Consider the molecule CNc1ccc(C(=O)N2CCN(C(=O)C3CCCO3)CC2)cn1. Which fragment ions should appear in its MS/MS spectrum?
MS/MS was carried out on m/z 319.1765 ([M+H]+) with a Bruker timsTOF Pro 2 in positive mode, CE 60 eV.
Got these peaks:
79.043=2% C5H5N+; 80.050=70% C5H6N+; 91.042=2% C6H5N+; 107.061=43% C6H7N2+; 108.069=30% C6H8N2+; 121.041=2% C6H5N2O+; 122.085=2% C7H10N2+; 135.056=100% C7H7N2O+; 137.071=5% C7H9N2O+
CCS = 198.1
